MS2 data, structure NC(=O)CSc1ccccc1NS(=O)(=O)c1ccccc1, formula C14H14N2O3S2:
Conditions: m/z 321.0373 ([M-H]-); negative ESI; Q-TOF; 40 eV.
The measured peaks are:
Intense (> 30 %) at m/z 198.038 [C12H8NS-] / 141.002 [C6H5O2S-] / 199.045.
Moderate (5–30 %) at m/z 77.040 [C6H5-] / 166.067.
Faint (≤ 5 %) at m/z 197.029.
CCS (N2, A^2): 167.6
